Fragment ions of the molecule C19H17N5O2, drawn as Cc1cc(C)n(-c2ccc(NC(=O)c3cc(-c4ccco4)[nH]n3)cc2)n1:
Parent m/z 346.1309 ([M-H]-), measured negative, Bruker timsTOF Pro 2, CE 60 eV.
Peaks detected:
[64.006:2] <C3N2->;[65.013:14] <C3HN2->;[92.014:100];[92.048:3];[105.047:21] <C6H5N2->;[133.040:12] <C7H5N2O->;[171.078:3];[186.100:2];[210.104:2] <C13H12N3->
